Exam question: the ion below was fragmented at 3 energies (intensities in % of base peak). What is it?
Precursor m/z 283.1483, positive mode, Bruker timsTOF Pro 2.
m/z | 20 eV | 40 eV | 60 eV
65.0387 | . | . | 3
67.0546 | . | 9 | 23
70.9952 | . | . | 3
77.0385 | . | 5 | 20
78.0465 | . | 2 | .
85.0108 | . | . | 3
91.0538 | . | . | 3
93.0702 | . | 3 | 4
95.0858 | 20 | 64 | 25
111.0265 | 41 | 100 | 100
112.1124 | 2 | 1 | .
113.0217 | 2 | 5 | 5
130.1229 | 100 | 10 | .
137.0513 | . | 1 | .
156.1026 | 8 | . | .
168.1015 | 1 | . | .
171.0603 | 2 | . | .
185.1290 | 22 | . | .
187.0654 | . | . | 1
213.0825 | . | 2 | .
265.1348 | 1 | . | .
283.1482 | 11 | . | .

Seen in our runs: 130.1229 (C7H16NO+) tops the low-energy scan, 111.0265 (C6H7S+) tops the high-energy scan.
1. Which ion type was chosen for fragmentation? [M+H]+
2. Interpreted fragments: 185.1290 C9H17N2O2+; 130.1229 C7H16NO+; 111.0265 C6H7S+; 95.0858 C7H11+; 77.0385 C6H5+; 67.0546 C5H7+
3. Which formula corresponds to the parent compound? C14H22N2O2S
4. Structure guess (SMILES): Cc1ccsc1CNC(=O)NC1CCCCC1CO
5. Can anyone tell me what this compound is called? 1-[2-(hydroxymethyl)cyclohexyl]-3-[(3-methylthiophen-2-yl)methyl]urea
